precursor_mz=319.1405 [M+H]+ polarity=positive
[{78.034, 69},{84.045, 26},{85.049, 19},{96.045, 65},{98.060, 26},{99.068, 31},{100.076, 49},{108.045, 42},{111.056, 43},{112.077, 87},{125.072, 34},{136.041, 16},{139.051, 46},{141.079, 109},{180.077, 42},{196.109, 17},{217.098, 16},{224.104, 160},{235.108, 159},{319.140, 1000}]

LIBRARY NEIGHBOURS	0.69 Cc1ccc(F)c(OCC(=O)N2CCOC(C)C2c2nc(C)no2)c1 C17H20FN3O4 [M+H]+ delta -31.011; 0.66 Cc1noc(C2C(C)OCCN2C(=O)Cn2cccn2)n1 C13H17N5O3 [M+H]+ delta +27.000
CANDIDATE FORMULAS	C15H18N4O4 (+1.3 ppm), C18H17F3N2 (-3.6 ppm), C10H18F4N4O3 (+5.4 ppm); 44 CHNOPSFCl formulas within 10 ppm
FORMULA	C15H18N4O4
FRAGMENTS	235.108 C12H15N2O3+, 224.104 C10H14N3O3+, 112.077 C6H10NO+, 96.045 C5H6NO+, 78.034 C5H4N+
NAME	1-[(2R,3S)-2-methyl-3-(3-methyl-1,2,4-oxadiazol-5-yl)morpholin-4-yl]-2-(pyridin-3-yloxy)ethan-1-one
SMILES	c1(C)noc(C2C(C)OCCN2C(=O)COc2cccnc2)n1
INSTRUMENT	Bruker timsTOF Pro 2
COLLISION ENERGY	20/40/60 eV combined
CCS	169.9
